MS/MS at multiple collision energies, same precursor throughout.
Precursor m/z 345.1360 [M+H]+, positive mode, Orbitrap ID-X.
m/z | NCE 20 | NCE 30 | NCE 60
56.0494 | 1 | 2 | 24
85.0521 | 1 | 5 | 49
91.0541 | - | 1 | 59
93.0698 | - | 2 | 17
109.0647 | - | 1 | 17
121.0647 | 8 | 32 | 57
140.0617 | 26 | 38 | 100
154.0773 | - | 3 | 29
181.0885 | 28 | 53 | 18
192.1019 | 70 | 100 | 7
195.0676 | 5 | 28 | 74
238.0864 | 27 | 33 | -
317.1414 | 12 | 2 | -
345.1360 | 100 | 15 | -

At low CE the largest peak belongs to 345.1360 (C17H18FN4O3+); by high CE, 140.0617 (C6H7FN3+) is largest.
- Propose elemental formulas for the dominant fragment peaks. 317.1414 C16H18FN4O2+, 195.0676 C8H8FN4O+, 192.1019 C11H14NO2+, 181.0885 C8H10FN4+, 154.0773 C7H9FN3+, 140.0617 C6H7FN3+, 121.0647 C8H9O+, 109.0647 C7H9O+
- What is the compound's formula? C17H17FN4O3
- Which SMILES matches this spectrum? Cc1ccccc1OCC(=O)N1CCN(c2ncc(F)cn2)C(=O)C1
